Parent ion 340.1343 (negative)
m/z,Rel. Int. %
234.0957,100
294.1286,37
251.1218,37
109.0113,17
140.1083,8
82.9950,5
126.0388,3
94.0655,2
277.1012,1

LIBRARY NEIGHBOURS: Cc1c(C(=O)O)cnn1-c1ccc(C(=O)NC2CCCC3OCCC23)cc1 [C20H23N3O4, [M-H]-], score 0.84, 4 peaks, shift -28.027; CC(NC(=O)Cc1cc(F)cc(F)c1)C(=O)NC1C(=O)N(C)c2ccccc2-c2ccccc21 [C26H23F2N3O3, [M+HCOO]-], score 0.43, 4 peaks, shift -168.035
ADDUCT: [M+HCOO]-
FORMULA: C14H21N3O2S
GROUPS: amide, urea, thiophene
SMILES: NC(=O)NC(CC(=O)NCC1CCCC1)c1cccs1
NAME: 3-(carbamoylamino)-N-(cyclopentylmethyl)-3-(thiophen-2-yl)propanamide
INSTRUMENT: Bruker timsTOF Pro 2
COLLISION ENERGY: 20/40/60 eV combined
CCS: 179.5
